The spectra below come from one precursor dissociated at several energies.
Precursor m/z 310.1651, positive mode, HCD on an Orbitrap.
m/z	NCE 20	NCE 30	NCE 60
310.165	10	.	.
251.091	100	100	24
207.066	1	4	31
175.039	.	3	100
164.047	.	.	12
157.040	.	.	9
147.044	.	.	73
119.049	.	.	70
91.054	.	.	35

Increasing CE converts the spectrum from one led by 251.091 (C13H15O5+) to one led by 175.039 (C10H7O3+).
adduct: [M]+
fragments: 251.091 C13H15O5+, 207.066 C11H11O4+, 175.039 C10H7O3+, 164.047 C9H8O3+, 147.044 C9H7O2+, 119.049 C8H7O+, 91.054 C7H7+
formula: C16H24NO5+
smiles: COc1cc(C=CC(=O)OCC[N+](C)(C)C)cc(OC)c1O
name: sinapine iodide
